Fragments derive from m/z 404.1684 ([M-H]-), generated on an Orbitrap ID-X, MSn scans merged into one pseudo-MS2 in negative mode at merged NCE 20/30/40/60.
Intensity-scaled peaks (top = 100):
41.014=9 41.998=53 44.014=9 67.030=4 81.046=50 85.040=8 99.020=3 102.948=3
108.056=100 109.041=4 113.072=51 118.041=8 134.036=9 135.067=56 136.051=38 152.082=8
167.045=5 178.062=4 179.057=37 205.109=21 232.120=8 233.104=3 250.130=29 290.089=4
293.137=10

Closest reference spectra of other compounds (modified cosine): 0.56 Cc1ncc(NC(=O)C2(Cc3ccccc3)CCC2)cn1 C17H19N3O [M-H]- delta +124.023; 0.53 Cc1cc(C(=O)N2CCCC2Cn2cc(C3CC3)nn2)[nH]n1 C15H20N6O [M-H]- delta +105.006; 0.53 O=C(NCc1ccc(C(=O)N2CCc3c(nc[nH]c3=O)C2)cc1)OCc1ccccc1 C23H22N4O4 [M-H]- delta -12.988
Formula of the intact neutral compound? C17H23N7O5
Formula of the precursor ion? C17H22N7O5-
Assign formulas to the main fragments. 135.067 C6H7N4-; 108.056 C5H6N3-; 41.998 CNO-
What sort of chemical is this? Amino acids, peptides, and analogues
Give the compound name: Taltirelin
2D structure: CN1C(=O)CC(C(=O)NC(Cc2cnc[nH]2)C(=O)N2CCCC2C(N)=O)NC1=O
